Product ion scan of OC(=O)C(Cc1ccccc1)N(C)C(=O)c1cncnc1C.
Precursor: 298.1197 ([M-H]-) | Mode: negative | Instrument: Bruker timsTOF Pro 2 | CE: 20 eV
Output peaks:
93.046; 15 <C5H5N2-> | 119.062; 3 | 147.045; 8 <C9H7O2-> | 150.067; 50 <C7H8N3O-> | 162.068; 9 <C8H8N3O-> | 163.075; 5 <C10H11O2-> | 195.093; 3 | 197.109; 70 | 238.099; 2 <C14H12N3O-> | 252.114; 2 <C15H14N3O-> | 254.130; 100 <C15H16N3O-> | 298.120; 21 <C16H16N3O3->
CCS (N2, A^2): 167.4
